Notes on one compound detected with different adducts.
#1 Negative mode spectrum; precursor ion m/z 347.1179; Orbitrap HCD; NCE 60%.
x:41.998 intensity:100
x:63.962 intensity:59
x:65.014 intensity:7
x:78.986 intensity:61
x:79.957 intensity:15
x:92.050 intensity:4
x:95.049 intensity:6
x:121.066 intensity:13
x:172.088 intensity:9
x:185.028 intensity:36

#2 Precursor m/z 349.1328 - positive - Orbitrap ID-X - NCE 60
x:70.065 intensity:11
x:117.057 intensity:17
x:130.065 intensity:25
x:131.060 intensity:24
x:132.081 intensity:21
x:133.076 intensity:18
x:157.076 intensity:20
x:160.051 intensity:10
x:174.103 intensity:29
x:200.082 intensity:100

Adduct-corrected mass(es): 348.1252 from 347.1179 as [M-H]-, 348.1255 from 349.1328 as [M+H]+.
formula	C16H20N4O3S
fragments	from the [M-H]- precursor, 172.088 C10H10N3-; 79.957 O3S-; 78.986 CH3O2S-; 63.962 O2S-; 41.998 CNO-
smiles	Cc1cc(NC(=O)NC2(C)CCS(=O)(=O)C2)nn1-c1ccccc1
